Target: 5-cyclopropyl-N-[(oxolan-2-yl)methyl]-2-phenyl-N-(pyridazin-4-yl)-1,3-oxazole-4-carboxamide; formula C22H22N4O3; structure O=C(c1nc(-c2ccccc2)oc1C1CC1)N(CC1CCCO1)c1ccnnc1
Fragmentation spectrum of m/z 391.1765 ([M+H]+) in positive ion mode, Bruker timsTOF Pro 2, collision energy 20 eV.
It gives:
over 30%: 85.065,295.145,391.177
5 to 30%: 211.087
up to 5%: 162.103
CCS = 199.6
